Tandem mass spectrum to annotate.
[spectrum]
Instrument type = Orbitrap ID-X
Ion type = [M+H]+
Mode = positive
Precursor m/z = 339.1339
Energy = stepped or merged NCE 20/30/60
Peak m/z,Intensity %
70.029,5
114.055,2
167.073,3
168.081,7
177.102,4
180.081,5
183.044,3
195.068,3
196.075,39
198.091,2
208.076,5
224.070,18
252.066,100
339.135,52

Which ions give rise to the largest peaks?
252.066 C15H10NO3+, 224.070 C14H10NO2+, 208.076 C14H10NO+, 196.075 C13H10NO+, 180.081 C13H10N+, 177.102 C10H13N2O+, 168.081 C12H10N+, 70.029 C3H4NO+
What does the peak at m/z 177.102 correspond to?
C10H13N2O+
What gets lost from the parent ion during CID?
C4H9NO (morpholine) to 252.066
What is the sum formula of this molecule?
C19H18N2O4
What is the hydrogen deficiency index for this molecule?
12
Best-matching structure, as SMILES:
c1(C(=O)N2CCOCC2)ccc2c(c1)N(C)C(=O)c1ccccc1O2
